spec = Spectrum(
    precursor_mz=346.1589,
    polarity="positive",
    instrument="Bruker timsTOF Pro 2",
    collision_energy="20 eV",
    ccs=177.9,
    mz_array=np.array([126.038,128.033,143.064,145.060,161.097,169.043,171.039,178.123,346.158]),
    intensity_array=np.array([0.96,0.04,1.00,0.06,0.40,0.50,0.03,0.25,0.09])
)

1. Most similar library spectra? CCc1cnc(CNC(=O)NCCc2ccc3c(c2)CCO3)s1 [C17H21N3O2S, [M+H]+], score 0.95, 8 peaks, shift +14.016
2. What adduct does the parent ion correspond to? [M+H]+
3. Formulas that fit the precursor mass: C12H29Cl2N5S (-1.3 ppm), C18H23N3O2S (+1.5 ppm), C15H21F2N3O4 (+4.7 ppm), C11H23F3N5O2P (-7.3 ppm), C15H24F5NS (-9.7 ppm); 58 CHNOPSFCl formulas within 10 ppm
4. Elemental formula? C18H23N3O2S
5. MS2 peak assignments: 178.123 C11H16NO+; 169.043 C7H9N2OS+; 161.097 C11H13O+; 143.064 C6H11N2S+; 126.038 C6H8NS+
6. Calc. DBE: 9
7. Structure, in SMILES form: COc1ccccc1C1(CNC(=O)NC(C)c2nc(C)cs2)CC1
